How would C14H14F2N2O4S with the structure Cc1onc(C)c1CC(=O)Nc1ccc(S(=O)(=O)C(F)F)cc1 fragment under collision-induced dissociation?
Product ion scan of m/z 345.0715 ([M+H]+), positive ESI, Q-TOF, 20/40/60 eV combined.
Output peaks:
peak_mz = 68.0491 70.0652 76.0301 91.0411 93.0555 110.0602 112.0762 117.0732 119.0365 230.1056 231.1000 345.0726
Abundance = 3 4 2 4 2 8 3 2 8 54 3 100
ion = [C4H6N+] [C4H8N+] [C6H4+] - - [C6H8NO+] [C6H10NO+] - [C7H5NO+] - - [C14H15F2N2O4S+]
Ion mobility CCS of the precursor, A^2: 187.0
